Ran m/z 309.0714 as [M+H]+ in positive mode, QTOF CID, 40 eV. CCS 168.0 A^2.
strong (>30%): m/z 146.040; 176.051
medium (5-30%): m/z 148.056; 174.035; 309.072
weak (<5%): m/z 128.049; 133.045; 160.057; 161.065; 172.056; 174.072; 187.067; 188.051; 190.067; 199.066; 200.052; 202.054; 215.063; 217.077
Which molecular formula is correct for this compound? C14H13FN2O3S. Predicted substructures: amide, benzene ring, pyridine, aryl fluoride. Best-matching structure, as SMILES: C1CS(=O)(=O)CCN1C(=O)c1cnc2ccc(F)cc2c1. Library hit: 4-(6-fluoroquinoline-3-carbonyl)-1lambda6-thiomorpholine-1,1-dione.
